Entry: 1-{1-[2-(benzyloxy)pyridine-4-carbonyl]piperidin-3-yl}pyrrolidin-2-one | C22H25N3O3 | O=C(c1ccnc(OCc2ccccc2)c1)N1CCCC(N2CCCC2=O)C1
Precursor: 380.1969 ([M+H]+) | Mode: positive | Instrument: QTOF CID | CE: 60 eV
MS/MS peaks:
184.0761 6 C12H10NO+
183.0691 3 C12H9NO+
166.0659 10 C12H8N+
157.0651 2
156.0812 2 C11H10N+
141.0702 9
129.0703 5
115.0545 3
91.0546 100 C7H7+
84.0811 3 C5H10N+
65.0389 3 C5H5+
